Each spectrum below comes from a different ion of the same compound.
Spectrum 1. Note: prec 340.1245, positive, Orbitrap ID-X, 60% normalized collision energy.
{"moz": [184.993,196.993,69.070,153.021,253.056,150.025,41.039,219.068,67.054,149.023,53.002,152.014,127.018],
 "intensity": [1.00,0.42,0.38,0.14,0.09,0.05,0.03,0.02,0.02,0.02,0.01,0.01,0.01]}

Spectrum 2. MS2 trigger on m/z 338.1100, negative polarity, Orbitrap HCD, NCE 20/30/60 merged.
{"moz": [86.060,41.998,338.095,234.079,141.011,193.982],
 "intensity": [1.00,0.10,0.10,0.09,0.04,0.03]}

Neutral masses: 339.1172 from 340.1245 as [M+H]+; 339.1173 from 338.1100 as [M-H]-.
Question: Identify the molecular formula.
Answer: C16H22ClN3OS
Question: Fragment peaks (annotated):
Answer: from the [M+H]+ precursor, 253.056 C12H14ClN2S+; 196.993 C8H6ClN2S+; 184.993 C7H6ClN2S+; 153.021 C7H6ClN2+; 69.070 C5H9+
Question: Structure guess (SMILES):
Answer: N(C(=S)NC(=O)C(C)C)c1cccc(Cl)c1N1CCCCC1
